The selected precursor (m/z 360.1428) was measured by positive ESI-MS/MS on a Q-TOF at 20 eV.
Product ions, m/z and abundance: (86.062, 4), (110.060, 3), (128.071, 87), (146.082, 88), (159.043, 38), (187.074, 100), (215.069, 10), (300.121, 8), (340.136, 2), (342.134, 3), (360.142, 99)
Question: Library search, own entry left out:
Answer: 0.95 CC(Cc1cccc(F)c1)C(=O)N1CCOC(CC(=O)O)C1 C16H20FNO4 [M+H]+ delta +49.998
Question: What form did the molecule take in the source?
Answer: [M+H]+
Question: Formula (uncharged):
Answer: C17H20F3NO4
Question: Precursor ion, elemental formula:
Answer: C17H21F3NO4+
Question: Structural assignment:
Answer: CC(Cc1cccc(C(F)(F)F)c1)C(=O)N1CCOC(CC(=O)O)C1
